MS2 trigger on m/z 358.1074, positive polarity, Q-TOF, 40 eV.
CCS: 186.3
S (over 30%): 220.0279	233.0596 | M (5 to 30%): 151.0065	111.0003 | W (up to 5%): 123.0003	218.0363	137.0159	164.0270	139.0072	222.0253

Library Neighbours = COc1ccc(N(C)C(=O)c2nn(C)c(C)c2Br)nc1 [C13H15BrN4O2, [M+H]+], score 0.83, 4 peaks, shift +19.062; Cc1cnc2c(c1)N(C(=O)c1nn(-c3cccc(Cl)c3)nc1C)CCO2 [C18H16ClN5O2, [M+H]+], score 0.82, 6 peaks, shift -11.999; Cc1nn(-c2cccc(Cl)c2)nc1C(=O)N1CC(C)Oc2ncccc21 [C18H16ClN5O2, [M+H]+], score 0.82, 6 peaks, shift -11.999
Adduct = [M+H]+
Neutral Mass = 357.0993
Formula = C17H16ClN5O2
Groups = amide; methoxy; benzene ring; pyridine; aryl chloride
Smiles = c1cnc(N(C)C(=O)c2nn(-c3cccc(Cl)c3)nc2C)c(OC)c1
